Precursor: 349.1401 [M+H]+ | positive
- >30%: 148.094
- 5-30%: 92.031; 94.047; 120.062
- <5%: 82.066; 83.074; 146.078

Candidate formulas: C17H26ClFO2S (+0.6 ppm), C9H22ClFN6O5 (+1.1 ppm), C15H22F2N2O3S (+2.6 ppm), C11H21N6O5P (+4.9 ppm), C13H22FN4O4P (-9.9 ppm); 86 CHNOPSFCl formulas within 10 ppm
Empirical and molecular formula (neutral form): C15H22F2N2O3S
Which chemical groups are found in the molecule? tertiary amine; sulfonamide; benzene ring; piperidine
Compound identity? N-[1-(2,2-difluoroethyl)piperidin-4-yl]-3-ethoxybenzene-1-sulfonamide
Predicted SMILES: CCOc1cccc(S(=O)(=O)NC2CCN(CC(F)F)CC2)c1
Instrument: Bruker timsTOF Pro 2
Which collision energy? 40 eV
CCS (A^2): 179.6
